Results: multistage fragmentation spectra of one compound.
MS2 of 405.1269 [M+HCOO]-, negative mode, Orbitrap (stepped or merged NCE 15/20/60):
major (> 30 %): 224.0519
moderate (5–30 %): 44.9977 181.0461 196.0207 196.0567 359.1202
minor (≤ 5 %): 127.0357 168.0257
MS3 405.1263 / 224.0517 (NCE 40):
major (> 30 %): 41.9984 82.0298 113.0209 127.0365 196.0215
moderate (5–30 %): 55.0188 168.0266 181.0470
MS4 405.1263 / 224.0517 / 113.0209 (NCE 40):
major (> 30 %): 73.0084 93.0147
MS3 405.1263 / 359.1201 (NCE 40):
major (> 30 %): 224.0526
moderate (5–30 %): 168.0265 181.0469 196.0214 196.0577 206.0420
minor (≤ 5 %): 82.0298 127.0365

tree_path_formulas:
C20H19F2N2O5-, minus CH2O2 gives C19H17F2N2O3-
Formula	C19H18F2N2O3
Smiles	COc1ccc(N2CC(C(=O)NCc3cc(F)cc(F)c3)CC2=O)cc1
Name	N-[(3,5-difluorophenyl)methyl]-1-(4-methoxyphenyl)-5-oxopyrrolidine-3-carboxamide
